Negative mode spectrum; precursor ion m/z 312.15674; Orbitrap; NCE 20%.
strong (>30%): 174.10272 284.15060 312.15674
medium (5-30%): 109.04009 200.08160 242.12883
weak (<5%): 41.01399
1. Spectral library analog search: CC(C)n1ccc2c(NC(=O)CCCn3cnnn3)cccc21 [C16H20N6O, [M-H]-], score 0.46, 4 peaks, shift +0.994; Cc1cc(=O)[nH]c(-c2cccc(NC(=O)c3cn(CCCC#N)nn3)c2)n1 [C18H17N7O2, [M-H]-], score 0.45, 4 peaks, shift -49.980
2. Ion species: [M-H]-
3. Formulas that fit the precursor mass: C10H19F4N7 (+0.7 ppm), C15H27N3S2 (-2.0 ppm), C15H19N7O (-3.5 ppm), C9H24ClN7O3 (+3.5 ppm), C12H28NO6P (-4.5 ppm); 13 CHNOPSFCl formulas within 5 ppm
4. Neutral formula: C15H19N7O
5. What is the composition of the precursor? C15H18N7O-
6. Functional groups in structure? amide; benzene ring; imidazole
7. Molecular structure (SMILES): CC(C)c1nc2ccc(NC(=O)CCCn3cnnn3)cc2[nH]1
